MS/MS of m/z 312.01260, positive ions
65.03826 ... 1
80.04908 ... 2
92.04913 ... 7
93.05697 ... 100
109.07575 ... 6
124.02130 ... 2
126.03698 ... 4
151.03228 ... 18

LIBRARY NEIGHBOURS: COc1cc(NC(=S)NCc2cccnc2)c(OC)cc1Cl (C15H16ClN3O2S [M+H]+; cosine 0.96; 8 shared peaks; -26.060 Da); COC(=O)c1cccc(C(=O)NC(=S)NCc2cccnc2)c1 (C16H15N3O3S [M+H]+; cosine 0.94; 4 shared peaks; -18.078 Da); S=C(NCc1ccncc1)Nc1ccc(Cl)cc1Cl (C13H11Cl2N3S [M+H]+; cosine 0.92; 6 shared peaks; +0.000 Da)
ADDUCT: [M+H]+
FORMULA: C13H11Cl2N3S
FRAGMENTS: 151.03228 C7H7N2S+, 93.05697 C6H7N+, 92.04913 C6H6N+
GROUPS: aniline nitrogen, thiol, benzene ring, pyridine, aryl chloride
SMILES: SC(=NCc1cccnc1)Nc1ccc(Cl)c(Cl)c1
INSTRUMENT: Orbitrap ID-X
COLLISION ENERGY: 60% (normalized)
